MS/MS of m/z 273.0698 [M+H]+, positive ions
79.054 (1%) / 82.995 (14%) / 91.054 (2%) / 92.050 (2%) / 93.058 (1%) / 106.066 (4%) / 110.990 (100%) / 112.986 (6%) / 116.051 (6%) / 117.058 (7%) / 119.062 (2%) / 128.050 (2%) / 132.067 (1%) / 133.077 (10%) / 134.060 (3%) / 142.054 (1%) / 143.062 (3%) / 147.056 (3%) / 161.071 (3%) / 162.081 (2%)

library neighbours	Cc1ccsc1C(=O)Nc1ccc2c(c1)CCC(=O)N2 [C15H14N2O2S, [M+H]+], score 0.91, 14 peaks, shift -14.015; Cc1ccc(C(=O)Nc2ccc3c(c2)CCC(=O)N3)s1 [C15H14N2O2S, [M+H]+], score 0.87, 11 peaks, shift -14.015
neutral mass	272.0619
formula	C14H12N2O2S
fragments	143.062 C9H7N2+; 133.077 C8H9N2+; 117.058 C8H7N+; 116.051 C8H6N+; 110.990 C5H3OS+; 106.066 C7H8N+; 82.995 C4H3S+
smiles	O=C1CCc2cc(NC(=O)c3cccs3)ccc2N1
instrument	Bruker timsTOF Pro 2
collision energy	60 eV
ccs	168.6
